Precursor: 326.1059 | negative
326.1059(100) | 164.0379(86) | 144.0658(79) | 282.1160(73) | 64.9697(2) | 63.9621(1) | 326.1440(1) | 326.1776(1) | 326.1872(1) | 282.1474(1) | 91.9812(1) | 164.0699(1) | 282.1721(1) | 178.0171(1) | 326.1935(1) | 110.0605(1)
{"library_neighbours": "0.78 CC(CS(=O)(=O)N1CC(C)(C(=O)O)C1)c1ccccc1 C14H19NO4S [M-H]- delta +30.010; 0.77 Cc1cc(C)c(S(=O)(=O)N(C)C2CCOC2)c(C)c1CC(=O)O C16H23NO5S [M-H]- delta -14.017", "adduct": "[M-H]-", "candidate_formulas": "C15H21NO5S (-2.7 ppm), C11H17F4N5S (-2.8 ppm), C14H19FN3O3P (-5.0 ppm); 24 CHNOPSFCl formulas within 5 ppm", "formula": "C15H21NO5S", "precursor_ion": "C15H20NO5S-", "neutral_losses": "CO2 (carbon dioxide) to 282.1160", "groups": "carboxylic acid, methoxy, sulfonamide, benzene ring, pyrrolidine", "smiles": "COC1(C(=O)O)CCN(S(=O)(=O)Cc2c(C)cccc2C)C1", "instrument": "Orbitrap ID-X", "collision_energy": "NCE 20"}
